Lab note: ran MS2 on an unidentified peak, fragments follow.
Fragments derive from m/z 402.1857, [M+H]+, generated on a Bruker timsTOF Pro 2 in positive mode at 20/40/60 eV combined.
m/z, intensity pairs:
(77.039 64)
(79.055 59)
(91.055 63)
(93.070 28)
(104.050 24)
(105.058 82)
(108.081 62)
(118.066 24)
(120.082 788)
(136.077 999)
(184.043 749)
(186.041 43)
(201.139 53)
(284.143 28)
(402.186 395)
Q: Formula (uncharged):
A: C21H27N3O3S
Q: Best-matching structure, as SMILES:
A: CN(C)c1ccc(S(=O)(=O)NCC2CCN(C(=O)Cc3ccccc3)C2)cc1
Q: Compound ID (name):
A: 4-(dimethylamino)-N-{[1-(2-phenylacetyl)pyrrolidin-3-yl]methyl}benzene-1-sulfonamide
